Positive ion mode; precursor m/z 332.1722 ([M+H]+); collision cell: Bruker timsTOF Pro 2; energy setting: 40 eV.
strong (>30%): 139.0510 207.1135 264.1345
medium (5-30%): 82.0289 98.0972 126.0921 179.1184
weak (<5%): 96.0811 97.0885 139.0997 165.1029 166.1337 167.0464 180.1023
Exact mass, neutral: 331.1644. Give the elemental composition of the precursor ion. C16H22N5O3+. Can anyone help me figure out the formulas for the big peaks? 264.1345 C13H18N3O3+; 139.0510 C6H7N2O2+; 82.0289 C4H4NO+. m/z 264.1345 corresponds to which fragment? C13H18N3O3+. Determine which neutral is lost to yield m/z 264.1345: C3H4N2. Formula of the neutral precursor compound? C16H21N5O3. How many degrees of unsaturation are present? 9. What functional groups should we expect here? amide, piperidine, pyrazole, pyrimidine. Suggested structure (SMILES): c1ccnn1CC1CCCCN1C(=O)Cn1ccc(=O)n(C)c1=O.
